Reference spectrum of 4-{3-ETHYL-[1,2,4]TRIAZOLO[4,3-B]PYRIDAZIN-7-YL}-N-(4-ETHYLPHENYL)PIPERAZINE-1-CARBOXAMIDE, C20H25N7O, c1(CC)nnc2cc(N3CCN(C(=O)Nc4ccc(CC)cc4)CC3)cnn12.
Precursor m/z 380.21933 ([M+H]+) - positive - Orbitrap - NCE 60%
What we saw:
(70.06493, 20.3) C4H8N+;(111.09150, 9.2);(122.07105, 6.5);(149.08205, 5.9) C7H9N4+;(163.09772, 15.4);(190.10864, 33.0) C9H12N5+;(206.14002, 28.6) C10H16N5+;(233.15088, 100.0) C11H17N6+
